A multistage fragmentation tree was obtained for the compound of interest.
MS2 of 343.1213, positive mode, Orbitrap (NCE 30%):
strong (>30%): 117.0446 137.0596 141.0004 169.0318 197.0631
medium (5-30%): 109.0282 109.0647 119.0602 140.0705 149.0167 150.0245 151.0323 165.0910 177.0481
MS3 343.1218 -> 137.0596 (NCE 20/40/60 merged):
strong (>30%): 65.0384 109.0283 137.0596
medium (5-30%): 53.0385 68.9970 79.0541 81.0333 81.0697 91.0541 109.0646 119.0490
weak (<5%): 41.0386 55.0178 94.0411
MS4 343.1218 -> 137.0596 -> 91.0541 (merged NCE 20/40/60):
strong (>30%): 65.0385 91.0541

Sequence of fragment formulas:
C17H19N4O2S+ -(C9H10N4S)-> C8H9O2+ -(CH2O2)-> C7H7+
1. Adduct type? [M+H]+
2. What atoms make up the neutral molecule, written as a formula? C17H18N4O2S
3. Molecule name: 5-[2-(4-Ethoxy-phenoxy)-ethylsulfanyl]-1-phenyl-1H-tetrazole
4. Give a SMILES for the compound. CCOc1ccc(OCCSc2nnnn2-c2ccccc2)cc1
